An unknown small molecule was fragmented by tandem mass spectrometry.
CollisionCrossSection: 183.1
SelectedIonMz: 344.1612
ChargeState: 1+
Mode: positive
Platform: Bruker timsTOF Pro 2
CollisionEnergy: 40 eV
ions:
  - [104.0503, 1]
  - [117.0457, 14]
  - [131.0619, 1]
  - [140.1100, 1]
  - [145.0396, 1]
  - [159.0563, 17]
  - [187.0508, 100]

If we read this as [M+H]+, the neutral should be 344.1612 - 1.0073 = 343.1539 Da.
At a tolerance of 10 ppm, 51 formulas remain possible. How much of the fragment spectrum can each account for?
C11H21N9O2S +0.1 ppm, 99%
C18H21N3O4 +2.1 ppm, 99%
C16H26NO5P -2.7 ppm, 99%
Fragment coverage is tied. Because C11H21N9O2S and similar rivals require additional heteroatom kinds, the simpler C18H21N3O4 is chosen (+2.1 ppm; RDBE 10).
Fragment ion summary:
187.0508 C10H7N2O2+, loss of C8H15NO2
159.0563 C9H7N2O+, loss of C9H15NO3
117.0457 C7H5N2+, loss of C11H17NO4
Identified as Cc1nc(-c2cccc(C(=O)N3CCCC(CCC(=O)O)C3)c2)no1 (molecular formula C18H21N3O4).
